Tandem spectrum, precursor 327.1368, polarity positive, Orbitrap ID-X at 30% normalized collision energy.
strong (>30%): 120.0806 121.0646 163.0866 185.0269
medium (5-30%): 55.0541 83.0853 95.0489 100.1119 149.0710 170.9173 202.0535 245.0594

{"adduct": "[M+H]+", "formula": "C15H22N2O4S", "fragments": "245.0594 C9H13N2O4S+; 202.0535 C8H12NO3S+; 185.0269 C8H9O3S+; 121.0646 C8H9O+; 100.1119 C6H14N+; 95.0489 C6H7O+; 83.0853 C6H11+; 55.0541 C4H7+", "smiles": "CC(O)c1ccc(S(=O)(=O)NC(=O)NC2CCCCC2)cc1", "name": "Hydroxyhexamide"}
